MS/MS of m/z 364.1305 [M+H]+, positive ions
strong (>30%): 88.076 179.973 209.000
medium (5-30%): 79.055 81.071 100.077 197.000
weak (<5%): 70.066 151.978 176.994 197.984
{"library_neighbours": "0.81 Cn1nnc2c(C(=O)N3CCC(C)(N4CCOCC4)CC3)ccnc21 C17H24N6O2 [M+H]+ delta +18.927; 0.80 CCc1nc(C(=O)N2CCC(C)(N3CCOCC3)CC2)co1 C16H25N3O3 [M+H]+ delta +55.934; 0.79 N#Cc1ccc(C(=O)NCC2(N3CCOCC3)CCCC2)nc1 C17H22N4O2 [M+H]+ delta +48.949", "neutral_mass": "363.1228", "candidate_formulas": "C15H20F3N3O2S (+1.1 ppm), C10H15F6N7O (-2.8 ppm), C17H21N3O4S (-5.7 ppm), C12H24F3N3O2S2 (-8.2 ppm); 95 CHNOPSFCl formulas within 10 ppm", "formula": "C15H20F3N3O2S", "diagnostic_ions": "100.077 = methylene-morpholinium", "rdbe": "6", "smiles": "CC1(N2CCOCC2)CCN(C(=O)c2ncsc2C(F)(F)F)CC1", "instrument": "Bruker timsTOF Pro 2", "collision_energy": "40 eV", "ccs": "171.7"}
